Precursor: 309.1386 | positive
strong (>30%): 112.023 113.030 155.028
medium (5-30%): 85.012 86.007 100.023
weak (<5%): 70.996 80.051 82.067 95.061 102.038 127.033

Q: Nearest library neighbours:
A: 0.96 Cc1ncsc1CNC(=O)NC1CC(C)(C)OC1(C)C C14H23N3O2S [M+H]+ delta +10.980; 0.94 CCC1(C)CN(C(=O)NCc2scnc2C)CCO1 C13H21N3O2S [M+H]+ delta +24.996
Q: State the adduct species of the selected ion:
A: [M+H]+
Q: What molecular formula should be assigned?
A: C14H20N4O2S
Q: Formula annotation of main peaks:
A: 155.028 C6H7N2OS+; 127.033 C5H7N2S+; 113.030 C5H7NS+; 112.023 C5H6NS+; 100.023 C4H6NS+; 86.007 C3H4NS+; 80.051 C5H6N+
Q: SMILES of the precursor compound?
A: N(Cc1scnc1C)C(=O)NCc1c(CC)noc1CC
Q: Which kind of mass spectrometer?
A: Bruker timsTOF Pro 2
Q: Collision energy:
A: 60 eV
Q: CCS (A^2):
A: 169.5
